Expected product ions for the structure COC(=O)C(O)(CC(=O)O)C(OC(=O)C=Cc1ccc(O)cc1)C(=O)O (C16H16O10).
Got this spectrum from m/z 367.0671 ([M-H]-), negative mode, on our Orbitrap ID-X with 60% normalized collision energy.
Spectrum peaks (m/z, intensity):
High (> 30 %)	99.0085 [C4H3O3-], 119.0500 [C8H7O-], 125.9955 [C5H2O4-]
Mid (5–30 %)	55.0186 [C3H3O-], 71.0135 [C3H3O2-], 72.9928 [C2HO3-], 73.0292 [C3H5O2-], 82.0057 [C4H2O2-], 83.0135 [C4H3O2-], 85.0292 [C4H5O2-], 93.0342 [C6H5O-], 127.0034 [C5H3O4-], 131.0499 [C9H7O-], 141.0191 [C6H5O4-], 143.0499 [C10H7O-], 145.0292 [C9H5O2-], 156.0577, 157.0656, 163.0398 [C9H7O3-], 173.0604
